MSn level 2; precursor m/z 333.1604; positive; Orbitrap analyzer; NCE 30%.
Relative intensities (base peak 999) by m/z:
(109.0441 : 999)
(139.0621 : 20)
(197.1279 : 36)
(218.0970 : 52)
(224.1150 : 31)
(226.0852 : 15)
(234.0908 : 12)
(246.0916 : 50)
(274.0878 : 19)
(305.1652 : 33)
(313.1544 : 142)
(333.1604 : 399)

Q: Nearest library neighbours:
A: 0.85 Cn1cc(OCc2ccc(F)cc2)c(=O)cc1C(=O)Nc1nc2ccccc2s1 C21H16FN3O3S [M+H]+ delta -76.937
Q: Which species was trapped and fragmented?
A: [M+H]+
Q: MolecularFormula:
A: C18H21FN2O3
Q: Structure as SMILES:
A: Cc1cc(=O)c(OCc2ccccc2F)cn1CC(=O)NC(C)C
